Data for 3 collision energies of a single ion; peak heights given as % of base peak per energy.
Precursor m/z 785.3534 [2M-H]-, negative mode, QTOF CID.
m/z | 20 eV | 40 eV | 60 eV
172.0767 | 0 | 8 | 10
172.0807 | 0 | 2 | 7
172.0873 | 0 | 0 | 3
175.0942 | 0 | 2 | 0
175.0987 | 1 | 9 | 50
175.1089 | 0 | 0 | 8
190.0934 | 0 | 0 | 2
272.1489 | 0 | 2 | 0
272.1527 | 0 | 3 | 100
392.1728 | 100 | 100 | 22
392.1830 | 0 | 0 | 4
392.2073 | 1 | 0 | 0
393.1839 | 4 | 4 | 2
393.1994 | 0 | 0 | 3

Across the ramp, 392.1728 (C21H22N5O3-) is the base peak at the low end and 272.1527 (C14H18N5O-) at the high end.
State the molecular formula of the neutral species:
C21H23N5O3
SMILES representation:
C(=O)(Nc1ccc2nnc(C(C)C)n2c1)C1CCCN1C(=O)c1ccccc1O
